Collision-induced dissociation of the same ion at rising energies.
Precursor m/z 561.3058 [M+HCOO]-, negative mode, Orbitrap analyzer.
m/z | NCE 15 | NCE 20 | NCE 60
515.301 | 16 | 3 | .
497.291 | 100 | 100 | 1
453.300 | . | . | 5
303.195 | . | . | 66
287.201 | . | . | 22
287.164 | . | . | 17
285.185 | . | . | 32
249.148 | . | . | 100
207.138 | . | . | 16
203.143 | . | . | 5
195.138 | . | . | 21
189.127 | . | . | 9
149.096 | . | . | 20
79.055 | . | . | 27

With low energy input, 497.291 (C30H41O6-) is the prominent product ion; with high energy input, 249.148 (C15H21O3-) is.
What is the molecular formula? C30H44O7. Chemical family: Prenol lipids. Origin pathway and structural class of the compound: Terpenoids > Triterpenoids > Lanostane, Tirucallane and Euphane triterpenoids. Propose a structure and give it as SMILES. CC(CC(=O)CC(C)C1CC(=O)C2(C)C3=C(C(=O)CC12C)C1(C)CCC(O)C(C)(C)C1CC3O)C(=O)O. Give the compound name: Ganoderic acid B.
